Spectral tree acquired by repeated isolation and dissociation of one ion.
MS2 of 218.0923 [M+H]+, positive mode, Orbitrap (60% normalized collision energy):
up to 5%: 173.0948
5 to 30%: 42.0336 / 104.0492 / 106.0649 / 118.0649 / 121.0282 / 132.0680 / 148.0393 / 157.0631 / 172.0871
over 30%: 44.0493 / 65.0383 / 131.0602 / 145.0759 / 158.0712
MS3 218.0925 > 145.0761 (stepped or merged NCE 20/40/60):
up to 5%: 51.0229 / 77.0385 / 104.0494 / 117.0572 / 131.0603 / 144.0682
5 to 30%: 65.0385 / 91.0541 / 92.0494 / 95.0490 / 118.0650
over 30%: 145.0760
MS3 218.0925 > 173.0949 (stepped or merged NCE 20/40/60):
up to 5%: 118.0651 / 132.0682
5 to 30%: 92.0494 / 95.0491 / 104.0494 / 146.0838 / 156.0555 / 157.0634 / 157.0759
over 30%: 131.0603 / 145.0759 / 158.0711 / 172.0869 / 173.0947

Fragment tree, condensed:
C11H12N3O2+ -(CHO2)-> C10H11N3+
{"formula": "C11H11N3O2", "smiles": "Cn1cc(Nc2cccc(C(=O)O)c2)cn1"}
